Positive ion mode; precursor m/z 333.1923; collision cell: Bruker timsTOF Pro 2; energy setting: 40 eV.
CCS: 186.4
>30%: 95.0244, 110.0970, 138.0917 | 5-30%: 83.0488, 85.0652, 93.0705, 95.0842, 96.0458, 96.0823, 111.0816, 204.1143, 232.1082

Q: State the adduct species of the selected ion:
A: [M+H]+
Q: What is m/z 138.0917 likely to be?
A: C8H12NO+
Q: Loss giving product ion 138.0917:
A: C9H13N3O2
Q: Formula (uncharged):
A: C17H24N4O3
Q: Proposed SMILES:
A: O=C1CCC(NC(=O)c2ccnn2C2CCOCC2)C(C2CC2)N1
